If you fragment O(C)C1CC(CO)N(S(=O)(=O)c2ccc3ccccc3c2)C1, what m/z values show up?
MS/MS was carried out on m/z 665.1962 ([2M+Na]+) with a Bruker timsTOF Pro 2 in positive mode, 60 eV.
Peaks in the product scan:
strong (>30%): 344.0933 [C16H19NNaO4S+]
medium (5-30%): 175.1091 175.1132 180.0804 198.0530
